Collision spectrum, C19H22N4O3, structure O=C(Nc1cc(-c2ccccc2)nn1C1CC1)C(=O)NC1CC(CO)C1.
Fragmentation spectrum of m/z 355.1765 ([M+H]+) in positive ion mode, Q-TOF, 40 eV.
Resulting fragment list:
**TALL (>30%)** 226.098
**MEDIUM (5-30%)** 185.059 186.066
**SHORT (<5%)** 198.067 198.103
Ion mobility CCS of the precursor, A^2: 198.3
